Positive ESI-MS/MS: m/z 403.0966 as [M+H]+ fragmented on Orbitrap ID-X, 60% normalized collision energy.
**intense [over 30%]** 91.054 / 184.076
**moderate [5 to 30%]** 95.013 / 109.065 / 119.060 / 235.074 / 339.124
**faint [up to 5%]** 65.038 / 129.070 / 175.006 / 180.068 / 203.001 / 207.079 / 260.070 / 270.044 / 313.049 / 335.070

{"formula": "C22H15ClN4O2", "groups": "benzene ring; furan; pyrazole; pyrimidine; aryl chloride", "smiles": "Cc1cccc(-n2c(-c3ccco3)nc3c(cnn3-c3ccccc3Cl)c2=O)c1"}
